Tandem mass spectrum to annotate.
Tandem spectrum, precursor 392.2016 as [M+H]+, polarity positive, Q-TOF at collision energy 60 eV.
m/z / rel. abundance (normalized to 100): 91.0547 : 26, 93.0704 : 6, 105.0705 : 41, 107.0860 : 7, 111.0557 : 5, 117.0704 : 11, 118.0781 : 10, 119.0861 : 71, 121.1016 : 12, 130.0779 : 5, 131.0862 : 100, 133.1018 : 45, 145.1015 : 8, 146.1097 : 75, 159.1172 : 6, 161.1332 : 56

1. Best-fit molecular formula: C20H29N3O3S
2. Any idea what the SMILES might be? C1CCN(S(=O)(=O)c2c(C)cc(C(C)(C)C)cc2C)CC1c1nc(C)no1
3. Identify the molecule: 1-(4-tert-butyl-2,6-dimethylbenzenesulfonyl)-3-(3-methyl-1,2,4-oxadiazol-5-yl)piperidine
